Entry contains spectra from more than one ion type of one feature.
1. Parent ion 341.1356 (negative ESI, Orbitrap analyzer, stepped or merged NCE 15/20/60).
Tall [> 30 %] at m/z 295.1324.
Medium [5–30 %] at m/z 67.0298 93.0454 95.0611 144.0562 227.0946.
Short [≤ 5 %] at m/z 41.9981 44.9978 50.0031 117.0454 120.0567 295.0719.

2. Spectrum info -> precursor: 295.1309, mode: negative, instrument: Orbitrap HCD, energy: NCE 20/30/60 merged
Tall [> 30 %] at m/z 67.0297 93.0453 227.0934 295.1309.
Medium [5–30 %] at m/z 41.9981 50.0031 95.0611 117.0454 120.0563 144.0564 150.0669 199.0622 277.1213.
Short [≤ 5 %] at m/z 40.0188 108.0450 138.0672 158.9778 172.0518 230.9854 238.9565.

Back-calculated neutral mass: 296.1374 from 341.1356 as [M+HCOO]-, 296.1382 from 295.1309 as [M-H]-.
Empirical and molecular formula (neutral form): C15H16N6O. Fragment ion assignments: from the [M+HCOO]- precursor, 144.0562 C8H6N3-; 95.0611 C5H7N2-; 93.0454 C5H5N2-; 67.0298 C3H3N2-; 50.0031 C3N-. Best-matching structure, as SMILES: CCc1cc(C(=O)NCc2cccnc2-n2ccnc2)n[nH]1.
